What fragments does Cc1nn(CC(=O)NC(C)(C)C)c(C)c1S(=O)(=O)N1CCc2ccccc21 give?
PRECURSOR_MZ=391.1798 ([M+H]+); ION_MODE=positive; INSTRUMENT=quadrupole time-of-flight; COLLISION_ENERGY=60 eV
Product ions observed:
1) 79.055; I=6 [C6H7+]
2) 91.055; I=32 [C7H7+]
3) 108.069; I=11 [C6H8N2+]
4) 109.077; I=71 [C6H9N2+]
5) 117.058; I=7 [C8H7N+]
6) 118.066; I=100 [C8H8N+]
7) 119.073; I=48 [C8H9N+]
8) 132.081; I=3
9) 143.028; I=5 [C5H7N2OS+]
10) 153.090; I=31
11) 155.028; I=48 [C6H7N2OS+]
12) 173.039; I=20
CCS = 196.4
